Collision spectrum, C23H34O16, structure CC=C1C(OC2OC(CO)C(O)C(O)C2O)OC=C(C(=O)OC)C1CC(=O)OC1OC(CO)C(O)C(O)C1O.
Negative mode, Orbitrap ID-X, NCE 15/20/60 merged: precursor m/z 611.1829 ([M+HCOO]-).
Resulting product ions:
strong (>30%): 59.013 [C2H3O2-] 403.122 [C17H23O11-]
medium (5-30%): 68.998 [C3HO2-] 69.034 [C4H5O-] 71.014 [C3H3O2-] 85.029 [C4H5O2-] 89.024 [C3H5O3-] 101.024 [C4H5O3-] 113.024 [C5H5O3-] 119.035 [C4H7O4-] 161.046 [C6H9O5-] 179.056 [C6H11O6-] 223.061 [C11H11O5-]
weak (<5%): 95.014 [C5H3O2-] 95.050 [C6H7O-] 99.008 [C4H3O3-] 121.029 [C7H5O2-] 143.035 [C6H7O4-] 195.029 [C9H7O5-]
